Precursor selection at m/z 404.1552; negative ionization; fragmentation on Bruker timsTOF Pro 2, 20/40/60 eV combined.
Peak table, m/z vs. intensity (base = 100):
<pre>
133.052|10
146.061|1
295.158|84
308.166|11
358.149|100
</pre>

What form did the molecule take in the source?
[M+HCOO]-
What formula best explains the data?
C20H25NO3S
Label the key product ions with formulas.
358.149 C20H24NO3S-
Resolved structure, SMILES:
Cc1cc2c(o1)CC(C)(C)CC2NC(=O)c1cccc(CS(C)=O)c1
